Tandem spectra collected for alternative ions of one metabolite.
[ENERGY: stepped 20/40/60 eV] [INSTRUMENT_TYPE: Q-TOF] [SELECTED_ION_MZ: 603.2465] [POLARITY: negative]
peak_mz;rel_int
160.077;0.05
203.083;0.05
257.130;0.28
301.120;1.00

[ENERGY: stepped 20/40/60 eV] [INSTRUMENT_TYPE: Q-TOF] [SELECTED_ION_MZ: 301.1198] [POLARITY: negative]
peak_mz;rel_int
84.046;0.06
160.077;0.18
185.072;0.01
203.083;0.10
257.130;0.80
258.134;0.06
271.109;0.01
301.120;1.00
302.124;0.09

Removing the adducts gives 302.1269 from 603.2465 as [2M-H]-; 302.1271 from 301.1198 as [M-H]-.
Candidate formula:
C16H18N2O4
Formula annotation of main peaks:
from the [M-H]- precursor, 257.130 C15H17N2O2-; 203.083 C11H11N2O2-; 160.077 C10H10NO-; 84.046 C4H6NO-
Write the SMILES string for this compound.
O=C(O)C1CCN(C(=O)c2cccc(N3CCCC3=O)c2)C1
